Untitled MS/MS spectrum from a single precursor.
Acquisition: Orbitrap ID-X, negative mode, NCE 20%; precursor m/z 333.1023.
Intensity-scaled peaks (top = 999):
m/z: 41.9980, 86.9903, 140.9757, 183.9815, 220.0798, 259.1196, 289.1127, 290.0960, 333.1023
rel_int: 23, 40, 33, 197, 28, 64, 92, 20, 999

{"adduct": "[M-H]-", "neutral_mass": "334.1100", "fragments": "289.1127 C14H17N4OS-; 183.9815 C5H2N3O3S-; 140.9757 C4HN2O2S-", "formula": "C15H18N4O3S", "rdbe": "9", "smiles": "CCCCc1ccc(NC(=O)CSc2n[nH]c(=O)[nH]c2=O)cc1"}
